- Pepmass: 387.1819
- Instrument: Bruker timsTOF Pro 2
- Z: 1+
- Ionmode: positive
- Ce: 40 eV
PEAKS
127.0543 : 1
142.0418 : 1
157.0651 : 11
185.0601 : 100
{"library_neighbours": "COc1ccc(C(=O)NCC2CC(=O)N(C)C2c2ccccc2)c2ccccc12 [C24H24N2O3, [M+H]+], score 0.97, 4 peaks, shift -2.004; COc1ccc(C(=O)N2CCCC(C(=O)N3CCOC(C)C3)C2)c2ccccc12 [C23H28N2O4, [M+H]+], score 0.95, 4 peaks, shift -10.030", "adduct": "[M+H]+", "formula": "C23H22N4O2", "smiles": "c1ccc2c(C(=O)N3CCC(c4nnc5ccccn45)CC3)ccc(OC)c2c1"}
